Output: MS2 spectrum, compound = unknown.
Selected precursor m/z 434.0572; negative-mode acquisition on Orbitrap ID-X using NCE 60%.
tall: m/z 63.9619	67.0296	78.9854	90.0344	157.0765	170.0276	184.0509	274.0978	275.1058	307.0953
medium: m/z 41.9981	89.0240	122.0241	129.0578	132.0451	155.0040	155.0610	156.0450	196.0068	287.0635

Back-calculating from [M+Cl]-, 434.0572 - 34.9694 yields a neutral mass of 399.0878 Da.
97 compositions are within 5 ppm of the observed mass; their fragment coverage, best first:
C13H18N7O4PS -0.2 ppm, 100%
C12H14FN9O4S +1.1 ppm, 100%
C19H17N3O5S -2.7 ppm, 100%
C14H18ClN7O3S -0.6 ppm, 99%
C14H17F4N3O4S +0.5 ppm, 89%
Candidate C19H17N3O5S preferred (-2.7 ppm, RDBE 13); candidates such as C13H18N7O4PS achieve the same coverage only with more heteroatom kinds.
Annotated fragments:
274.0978 C17H12N3O-, loss of C2H5ClO4S
170.0276 C7H8NO2S-, loss of C12H9ClN2O3
157.0765 C10H9N2-, loss of C9H8ClNO5S
78.9854 CH3O2S-, loss of C18H14ClN3O3
67.0296 C3H3N2-, loss of C16H14ClNO5S
Substructures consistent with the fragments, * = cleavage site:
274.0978 *c1cc(*)cc(NC(=O)c2ccc(Cn3cccn3)cc2)c1
170.0276 *Nc1cc(*)cc(S(C)(=O)=O)c1
157.0765 *c1ccc(Cn2cccn2)cc1
78.9854 *S(C)(=O)=O
Structure: CS(=O)(=O)c1cc(NC(=O)c2ccc(Cn3cccn3)cc2)cc(C(=O)O)c1 (C19H17N3O5S).
A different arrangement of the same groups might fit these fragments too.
